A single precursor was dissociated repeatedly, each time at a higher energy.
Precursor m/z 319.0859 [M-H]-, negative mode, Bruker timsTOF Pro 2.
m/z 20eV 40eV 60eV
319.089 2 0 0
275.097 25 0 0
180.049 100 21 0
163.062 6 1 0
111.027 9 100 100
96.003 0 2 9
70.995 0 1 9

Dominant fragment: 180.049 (C9H10NOS-) at low energy, 111.027 (C6H7S-) at high energy.
Assigned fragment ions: 275.097 C13H15N4OS-; 180.049 C9H10NOS-; 111.027 C6H7S-
Anyone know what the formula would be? C14H16N4O3S
Putative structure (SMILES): Cc1cc(C(=O)N2Cc3nnc(C)n3CC2C(=O)O)sc1C
